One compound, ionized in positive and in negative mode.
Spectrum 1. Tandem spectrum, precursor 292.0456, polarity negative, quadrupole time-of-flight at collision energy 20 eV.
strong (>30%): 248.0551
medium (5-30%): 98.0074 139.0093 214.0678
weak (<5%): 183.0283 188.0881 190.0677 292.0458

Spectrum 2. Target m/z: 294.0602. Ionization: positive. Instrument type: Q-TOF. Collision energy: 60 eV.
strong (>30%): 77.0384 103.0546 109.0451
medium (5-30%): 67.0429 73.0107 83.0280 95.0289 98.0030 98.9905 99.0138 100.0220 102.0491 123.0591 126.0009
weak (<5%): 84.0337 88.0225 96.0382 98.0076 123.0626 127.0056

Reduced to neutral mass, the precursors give 293.0529 from 292.0456 as [M-H]-, 293.0529 from 294.0602 as [M+H]+.
{"formula": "C14H12FNO3S", "fragments": "from the [M-H]- precursor, 248.0551 C13H11FNOS-, 139.0093 C6H5NOS-, 98.0074 C4H4NS-", "name": "5-[3-(4-fluorophenyl)propanamido]thiophene-3-carboxylic acid", "smiles": "O=C(CCc1ccc(F)cc1)Nc1cc(C(=O)O)cs1"}
